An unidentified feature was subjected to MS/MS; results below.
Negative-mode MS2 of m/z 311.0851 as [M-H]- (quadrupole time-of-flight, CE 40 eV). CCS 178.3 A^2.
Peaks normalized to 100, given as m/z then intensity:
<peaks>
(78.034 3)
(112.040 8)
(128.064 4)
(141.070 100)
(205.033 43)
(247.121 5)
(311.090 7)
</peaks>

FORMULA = C17H16N2O2S
SMILES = Cc1ccc2cc(S(=O)(=O)NCc3cccnc3)ccc2c1
NAME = 6-methyl-N-[(pyridin-3-yl)methyl]naphthalene-2-sulfonamide
